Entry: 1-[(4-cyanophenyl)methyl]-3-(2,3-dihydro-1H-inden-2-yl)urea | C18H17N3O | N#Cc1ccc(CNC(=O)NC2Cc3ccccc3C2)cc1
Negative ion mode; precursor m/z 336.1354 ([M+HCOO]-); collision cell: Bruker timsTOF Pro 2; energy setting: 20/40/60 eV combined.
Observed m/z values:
big peaks, >30%: 174.0675 [C9H8N3O-]; 290.1301 [C18H16N3O-]. mid-size peaks, 5-30%: 102.0347 [C7H4N-].
Ion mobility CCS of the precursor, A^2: 188.2
